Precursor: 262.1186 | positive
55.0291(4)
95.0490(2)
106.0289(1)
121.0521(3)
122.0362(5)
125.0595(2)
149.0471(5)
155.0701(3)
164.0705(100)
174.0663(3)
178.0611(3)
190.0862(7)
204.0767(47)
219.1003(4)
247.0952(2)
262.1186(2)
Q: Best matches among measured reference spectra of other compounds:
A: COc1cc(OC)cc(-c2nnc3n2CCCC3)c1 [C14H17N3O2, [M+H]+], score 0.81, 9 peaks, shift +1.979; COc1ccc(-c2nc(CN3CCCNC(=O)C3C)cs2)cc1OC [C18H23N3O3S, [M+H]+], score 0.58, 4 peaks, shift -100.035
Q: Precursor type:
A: [M+H]+
Q: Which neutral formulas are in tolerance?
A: C13H15N3O3 (-0.1 ppm), C8H18F3N3OS (-3.6 ppm), C8H15F4N3O2 (+4.9 ppm); 9 CHNOPSFCl formulas within 5 ppm
Q: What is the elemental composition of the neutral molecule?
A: C13H15N3O3
Q: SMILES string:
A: COc1cc(OC)cc(-c2nnc3n2CCOC3)c1
Q: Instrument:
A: Orbitrap ID-X
Q: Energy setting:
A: NCE 60
